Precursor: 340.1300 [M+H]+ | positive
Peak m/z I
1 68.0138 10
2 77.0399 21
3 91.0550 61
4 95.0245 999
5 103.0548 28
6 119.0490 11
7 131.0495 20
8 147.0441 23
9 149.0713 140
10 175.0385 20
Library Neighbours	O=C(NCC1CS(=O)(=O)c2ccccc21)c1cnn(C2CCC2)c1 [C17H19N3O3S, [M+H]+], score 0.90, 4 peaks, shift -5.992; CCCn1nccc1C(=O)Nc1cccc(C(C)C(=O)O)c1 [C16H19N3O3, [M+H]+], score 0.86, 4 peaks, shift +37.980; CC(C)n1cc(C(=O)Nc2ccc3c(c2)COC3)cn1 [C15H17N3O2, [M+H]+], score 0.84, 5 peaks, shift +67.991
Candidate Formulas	C18H17N3O4 (+2.4 ppm), C17H20F2NO2P (+8.1 ppm), C16H16F3N3O2 (+9.6 ppm); 61 CHNOPSFCl formulas within 10 ppm
Formula	C18H17N3O4
Fragments	149.0713 C8H9N2O+, 95.0245 C4H3N2O+, 91.0550 C7H7+
Rdbe	12
Smiles	O=C(NCc1c(C(=O)O)oc2ccccc12)c1cnn(C2CCC2)c1
Name	3-{[(1-cyclobutyl-1H-pyrazol-4-yl)formamido]methyl}-1-benzofuran-2-carboxylic acid
Instrument	Bruker timsTOF Pro 2
Collision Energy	60 eV
Ccs	185.1
